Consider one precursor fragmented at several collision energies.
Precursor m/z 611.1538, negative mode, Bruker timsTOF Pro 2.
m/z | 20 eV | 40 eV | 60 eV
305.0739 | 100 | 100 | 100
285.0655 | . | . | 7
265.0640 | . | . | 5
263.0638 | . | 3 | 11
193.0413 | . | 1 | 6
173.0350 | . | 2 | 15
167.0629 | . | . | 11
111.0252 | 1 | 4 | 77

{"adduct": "[2M-H]-", "fragments": "305.0739 C15H11F2N2O3-; 263.0638 C13H9F2N2O2-; 167.0629 C8H8FN2O-; 111.0252 C6H4FO-", "formula": "C15H12F2N2O3", "smiles": "CC(=O)Nc1cc(NC(=O)c2ccc(O)cc2F)ccc1F"}
